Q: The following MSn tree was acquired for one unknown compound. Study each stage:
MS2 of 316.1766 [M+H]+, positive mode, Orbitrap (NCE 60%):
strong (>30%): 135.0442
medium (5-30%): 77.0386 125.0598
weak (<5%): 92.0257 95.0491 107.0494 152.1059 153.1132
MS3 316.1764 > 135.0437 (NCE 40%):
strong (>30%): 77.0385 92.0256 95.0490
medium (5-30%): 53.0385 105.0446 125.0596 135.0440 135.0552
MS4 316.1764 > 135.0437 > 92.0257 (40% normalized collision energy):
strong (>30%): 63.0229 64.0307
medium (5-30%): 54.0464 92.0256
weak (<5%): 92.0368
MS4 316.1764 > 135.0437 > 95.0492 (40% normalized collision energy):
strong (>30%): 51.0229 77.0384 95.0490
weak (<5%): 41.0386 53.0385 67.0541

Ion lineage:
C16H22N5O2+ -(C8H15N5)-> C8H7O2+ -(C2H3O)-> C6H4O+
C16H22N5O2+ -(C8H15N5)-> C8H7O2+ -(C2O)-> C6H7O+
Q: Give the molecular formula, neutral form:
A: C16H21N5O2
Q: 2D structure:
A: COc1ccc(C(=O)Nc2cnc(N(C)C)nc2N(C)C)cc1
